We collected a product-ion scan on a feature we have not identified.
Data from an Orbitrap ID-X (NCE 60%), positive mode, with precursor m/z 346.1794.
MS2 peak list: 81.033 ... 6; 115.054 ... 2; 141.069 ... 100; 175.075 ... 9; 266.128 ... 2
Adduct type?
[M+H]+
Suggest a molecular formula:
C23H23NO2
Which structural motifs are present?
amide; benzene ring
What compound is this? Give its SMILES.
CN(Cc1cccc2ccccc12)C(=O)c1ccc2c(c1)CC(C)(C)O2
